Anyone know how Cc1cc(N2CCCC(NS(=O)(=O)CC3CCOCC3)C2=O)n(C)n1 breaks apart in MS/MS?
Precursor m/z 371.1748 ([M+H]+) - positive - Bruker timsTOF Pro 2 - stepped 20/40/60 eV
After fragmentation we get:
Tall (>30%): m/z 124.088 [C6H10N3+] 371.176 [C16H27N4O4S+]
Medium (5-30%): m/z 113.072 [C5H9N2O+] 136.088 [C7H10N3+] 137.095 163.043 [C6H11O3S+] 164.119 [C9H14N3+] 209.140 [C10H17N4O+]
CCS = 191.2
